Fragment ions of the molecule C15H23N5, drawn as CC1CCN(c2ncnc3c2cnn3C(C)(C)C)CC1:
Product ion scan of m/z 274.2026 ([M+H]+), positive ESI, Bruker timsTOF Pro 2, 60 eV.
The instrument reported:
Strong, > 30 %	148.062 [C6H6N5+] 119.036 [C5H3N4+]
Medium, 5–30 %	218.141 [C11H16N5+] 136.063 188.093 [C9H10N5+] 174.078 [C8H8N5+] 216.126 [C11H14N5+] 160.061 [C7H6N5+]
Weak, ≤ 5 %	135.055 [C5H5N5+] 121.051 [C5H5N4+] 162.078 [C7H8N5+] 64.018 93.045 171.067 [C9H7N4+] 135.067 108.043
Collision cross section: 168.1
